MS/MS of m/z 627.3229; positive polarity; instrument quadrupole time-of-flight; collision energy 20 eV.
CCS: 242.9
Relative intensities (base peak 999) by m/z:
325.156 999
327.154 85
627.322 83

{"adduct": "[2M+Na]+", "formula": "C14H26N2O3S"}
